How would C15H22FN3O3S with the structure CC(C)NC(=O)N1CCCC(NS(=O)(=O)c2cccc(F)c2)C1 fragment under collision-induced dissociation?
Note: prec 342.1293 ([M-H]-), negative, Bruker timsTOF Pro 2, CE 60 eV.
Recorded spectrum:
63.9618, 7 / 64.9694, 5 / 90.0350, 8 / 95.0298, 25 / 110.0408, 100
111.0247, 15 / 136.0566, 7 / 141.9887, 2 / 145.0437, 9 / 158.9923, 24
163.0547, 15 / 163.0667, 6 / 174.0033, 39 / 191.0983, 4 / 193.1143, 3
257.0763, 17
CCS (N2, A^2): 175.7
